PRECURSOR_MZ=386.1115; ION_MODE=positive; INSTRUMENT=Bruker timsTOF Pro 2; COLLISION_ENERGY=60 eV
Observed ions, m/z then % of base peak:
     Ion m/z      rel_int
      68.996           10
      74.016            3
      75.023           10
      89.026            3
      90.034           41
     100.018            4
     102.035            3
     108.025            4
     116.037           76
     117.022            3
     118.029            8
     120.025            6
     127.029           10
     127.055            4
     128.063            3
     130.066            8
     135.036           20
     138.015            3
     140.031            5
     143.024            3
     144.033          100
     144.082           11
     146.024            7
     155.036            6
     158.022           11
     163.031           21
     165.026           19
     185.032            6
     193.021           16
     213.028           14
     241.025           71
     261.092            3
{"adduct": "[M+H]+", "formula": "C20H14F3N3O2", "groups": "amide; benzene ring; trifluoromethyl", "name": "1'-{4-[5-(trifluoromethyl)-1,2,4-oxadiazol-3-yl]benzoyl}-1',2'-dihydrospiro[cyclopropane-1,3'-indole]", "smiles": "O=C(c1ccc(-c2noc(C(F)(F)F)n2)cc1)N1CC2(CC2)c2ccccc21"}
